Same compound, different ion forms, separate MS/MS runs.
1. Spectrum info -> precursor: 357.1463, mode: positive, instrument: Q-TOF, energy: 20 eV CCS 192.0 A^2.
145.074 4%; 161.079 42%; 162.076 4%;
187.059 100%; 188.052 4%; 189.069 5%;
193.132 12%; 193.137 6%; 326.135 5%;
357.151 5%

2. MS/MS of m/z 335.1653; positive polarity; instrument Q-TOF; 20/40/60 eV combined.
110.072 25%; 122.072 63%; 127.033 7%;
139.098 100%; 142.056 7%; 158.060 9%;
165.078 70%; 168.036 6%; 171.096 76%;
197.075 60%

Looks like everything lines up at 334.1571 from 357.1463 as [M+Na]+; 334.1580 from 335.1653 as [M+H]+ neutral.
1. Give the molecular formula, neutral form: C15H22N6OS
2. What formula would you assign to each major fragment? from the [M+H]+ precursor, 197.075 C9H13N2OS+; 171.096 C8H15N2S+; 165.078 C7H9N4O+; 139.098 C6H11N4+; 122.072 C6H8N3+
3. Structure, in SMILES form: CCCc1nc(NC(=O)NCc2nnc3n2CCC3)sc1CC
